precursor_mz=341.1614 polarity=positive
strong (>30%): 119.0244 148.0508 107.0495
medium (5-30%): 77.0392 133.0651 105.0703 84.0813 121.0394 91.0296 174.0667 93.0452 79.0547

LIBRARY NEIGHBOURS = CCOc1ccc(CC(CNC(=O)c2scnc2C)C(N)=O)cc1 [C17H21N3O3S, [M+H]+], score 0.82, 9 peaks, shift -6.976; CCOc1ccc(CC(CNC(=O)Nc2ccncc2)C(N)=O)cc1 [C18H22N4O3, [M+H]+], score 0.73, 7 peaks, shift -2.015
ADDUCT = [M+H]+
FORMULA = C18H20N4O3
FRAGMENTS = 148.0508 C7H6N3O+; 133.0651 C9H9O+; 119.0244 C6H3N2O+; 107.0495 C7H7O+; 77.0392 C6H5+
DIAGNOSTIC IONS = 84.0813 = tetrahydropyridinium (piperidine type), 77.0392 = phenyl
GROUPS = amide; urea; benzene ring; pyridine; piperidine
SMILES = NC(=O)c1ccc(NC(=O)N2CCC(Oc3ccccc3)CC2)cn1
INSTRUMENT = Bruker timsTOF Pro 2
COLLISION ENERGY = 60 eV
CCS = 192.9
